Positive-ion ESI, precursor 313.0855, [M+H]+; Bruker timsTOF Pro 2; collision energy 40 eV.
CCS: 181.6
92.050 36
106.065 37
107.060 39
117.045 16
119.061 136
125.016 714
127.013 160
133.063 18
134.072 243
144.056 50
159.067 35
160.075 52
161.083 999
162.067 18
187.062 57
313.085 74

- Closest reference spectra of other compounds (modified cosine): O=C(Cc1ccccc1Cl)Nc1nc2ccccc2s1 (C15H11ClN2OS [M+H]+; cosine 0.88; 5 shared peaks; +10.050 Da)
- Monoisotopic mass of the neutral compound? 312.0778
- Anyone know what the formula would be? C16H13ClN4O
- What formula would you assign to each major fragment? 187.062 C9H7N4O+, 161.083 C8H9N4+, 159.067 C8H7N4+, 144.056 C8H6N3+, 125.016 C7H6Cl+, 106.065 C7H8N+, 92.050 C6H6N+
- Substructures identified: amide, benzene ring, aryl chloride
- Deduced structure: O=C(Cc1cccc(Cl)c1)Nc1cccc(-c2nnc[nH]2)c1
